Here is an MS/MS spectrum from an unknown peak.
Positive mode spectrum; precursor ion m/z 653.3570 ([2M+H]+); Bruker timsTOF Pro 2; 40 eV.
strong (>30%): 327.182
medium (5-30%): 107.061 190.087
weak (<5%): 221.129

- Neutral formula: C18H22N4O2
- Molecular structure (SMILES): CN(Cc1ccc(N)nc1)C(=O)c1ccc(N2CCOCC2)cc1
